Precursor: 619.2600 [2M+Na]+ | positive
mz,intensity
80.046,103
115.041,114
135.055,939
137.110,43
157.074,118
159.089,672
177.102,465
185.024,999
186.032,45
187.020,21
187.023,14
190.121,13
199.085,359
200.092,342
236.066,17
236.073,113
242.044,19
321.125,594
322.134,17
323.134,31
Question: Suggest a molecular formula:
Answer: C14H22N2O3S
Question: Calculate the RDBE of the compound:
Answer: 5
Question: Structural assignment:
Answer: CC(C)CS(=O)(=O)CC(=O)n1ccccc1=NC(C)C
Question: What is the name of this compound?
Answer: 2-(2-methylpropanesulfonyl)-1-{2-[(propan-2-yl)imino]-1,2-dihydropyridin-1-yl}ethan-1-one
Question: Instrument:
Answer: Bruker timsTOF Pro 2
Question: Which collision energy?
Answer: 60 eV
Question: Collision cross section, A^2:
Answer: 249.2
